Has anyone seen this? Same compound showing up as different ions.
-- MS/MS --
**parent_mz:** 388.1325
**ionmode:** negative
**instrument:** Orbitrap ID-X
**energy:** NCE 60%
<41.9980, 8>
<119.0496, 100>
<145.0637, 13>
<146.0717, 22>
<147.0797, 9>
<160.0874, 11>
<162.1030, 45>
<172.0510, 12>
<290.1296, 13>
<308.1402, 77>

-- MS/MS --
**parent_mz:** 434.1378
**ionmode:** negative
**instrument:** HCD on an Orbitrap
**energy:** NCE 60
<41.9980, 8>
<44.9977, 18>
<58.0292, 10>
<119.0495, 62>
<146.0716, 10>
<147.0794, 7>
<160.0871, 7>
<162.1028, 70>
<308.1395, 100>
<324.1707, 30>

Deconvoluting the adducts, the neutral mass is 389.1398 from 388.1325 as [M-H]-, 389.1396 from 434.1378 as [M+HCOO]-.
{"formula": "C19H23N3O4S", "fragments": "from the [M-H]- precursor, 308.1402 C18H18N3O2-; 290.1296 C18H16N3O-; 162.1030 C9H12N3-; 160.0874 C9H10N3-; 119.0496 C8H7O-", "smiles": "COc1ccc(CCC(=O)Nc2cc3c(cc2C)N(C)S(=O)(=O)N3C)cc1"}
